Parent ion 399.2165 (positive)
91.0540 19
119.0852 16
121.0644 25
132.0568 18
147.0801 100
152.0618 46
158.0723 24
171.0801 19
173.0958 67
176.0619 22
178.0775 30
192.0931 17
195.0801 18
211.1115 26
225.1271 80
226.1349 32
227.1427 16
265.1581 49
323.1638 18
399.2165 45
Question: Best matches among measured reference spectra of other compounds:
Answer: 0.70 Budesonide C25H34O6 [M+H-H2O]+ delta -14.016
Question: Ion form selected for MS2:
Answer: [M+H-H2O]+
Question: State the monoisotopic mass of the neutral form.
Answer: 416.2199
Question: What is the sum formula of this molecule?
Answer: C24H32O6
Question: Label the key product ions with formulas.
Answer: 225.1271 C16H17O+, 173.0958 C12H13O+, 147.0801 C10H11O+
Question: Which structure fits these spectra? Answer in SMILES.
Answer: C12C(O)CC3(C)C(CC4OC(C)(C)OC43C(=O)CO)C1CCC1=CC(=O)C=CC12C
Question: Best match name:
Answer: Desonide
Question: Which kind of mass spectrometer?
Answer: Orbitrap ID-X, MSn scans merged into one pseudo-MS2
Question: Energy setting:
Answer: merged NCE 20/30/40/60
